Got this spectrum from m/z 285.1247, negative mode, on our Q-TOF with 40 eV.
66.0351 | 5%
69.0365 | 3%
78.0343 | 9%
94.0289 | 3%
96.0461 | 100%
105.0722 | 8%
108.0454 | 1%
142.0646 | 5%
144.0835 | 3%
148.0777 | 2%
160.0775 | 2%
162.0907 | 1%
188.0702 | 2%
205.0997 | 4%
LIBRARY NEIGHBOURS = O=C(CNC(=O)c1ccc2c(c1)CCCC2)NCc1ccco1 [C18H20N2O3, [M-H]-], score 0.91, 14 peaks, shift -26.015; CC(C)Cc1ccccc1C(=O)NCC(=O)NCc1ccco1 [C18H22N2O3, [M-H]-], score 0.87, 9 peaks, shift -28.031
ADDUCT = [M-H]-
NEUTRAL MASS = 286.1317
CANDIDATE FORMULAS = C16H18N2O3 (+0.8 ppm), C8H22N4O5S (+3.1 ppm), C13H19FN2O4 (-3.2 ppm), C14H17F3N2O (+9.4 ppm), C12H24ClFO4 (-9.6 ppm); 31 CHNOPSFCl formulas within 10 ppm
FORMULA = C16H18N2O3
FRAGMENTS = 205.0997 C11H13N2O2-, 144.0835 C10H10N-, 105.0722 C8H9-, 96.0461 C5H6NO-, 78.0343 C5H4N-, 66.0351 C4H4N-
GROUPS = amide; benzene ring; furan
SMILES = Cc1ccc(C(=O)NCC(=O)NCc2ccco2)c(C)c1
